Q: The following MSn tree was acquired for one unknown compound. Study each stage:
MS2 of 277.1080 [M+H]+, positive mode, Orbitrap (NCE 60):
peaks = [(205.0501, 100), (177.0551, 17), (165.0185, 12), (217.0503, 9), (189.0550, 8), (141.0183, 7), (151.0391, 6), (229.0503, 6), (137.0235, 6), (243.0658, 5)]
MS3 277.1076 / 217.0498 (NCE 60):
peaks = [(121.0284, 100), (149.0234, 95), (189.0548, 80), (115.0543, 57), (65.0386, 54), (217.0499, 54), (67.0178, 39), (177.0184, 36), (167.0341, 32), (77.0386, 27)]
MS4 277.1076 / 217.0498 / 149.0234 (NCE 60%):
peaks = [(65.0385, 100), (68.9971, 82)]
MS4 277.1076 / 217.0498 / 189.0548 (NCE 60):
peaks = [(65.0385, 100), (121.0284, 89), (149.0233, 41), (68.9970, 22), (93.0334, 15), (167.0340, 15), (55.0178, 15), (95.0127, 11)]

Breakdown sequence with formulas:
C15H17O5+, minus C3H8O gives C12H9O4+, minus C4H4O gives C8H5O3+
C15H17O5+, minus C3H8O gives C12H9O4+, minus CO gives C11H9O3+
{"formula": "C15H16O5", "class": "Benzopyrans / 1-benzopyrans", "np_class": "Polyketides > Chromanes", "smiles": "Cc1cc(=O)c2c(O)c3c(cc2o1)OC(C(C)(C)O)C3", "name": "Visammiol"}
